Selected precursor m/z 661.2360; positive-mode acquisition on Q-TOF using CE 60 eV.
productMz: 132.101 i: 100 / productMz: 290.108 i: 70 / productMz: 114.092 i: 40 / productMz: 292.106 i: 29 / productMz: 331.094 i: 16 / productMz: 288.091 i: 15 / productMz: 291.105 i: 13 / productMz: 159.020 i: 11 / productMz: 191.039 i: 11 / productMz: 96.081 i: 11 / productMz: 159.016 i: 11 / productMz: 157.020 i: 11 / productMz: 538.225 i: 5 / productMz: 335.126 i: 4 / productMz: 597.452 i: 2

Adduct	[2M+H]+
Neutral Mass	330.1146
Formula	C15H20ClFN2O3
Smiles	CC1CN(C(=O)NC(C)c2c(F)cccc2Cl)CC(CO)O1
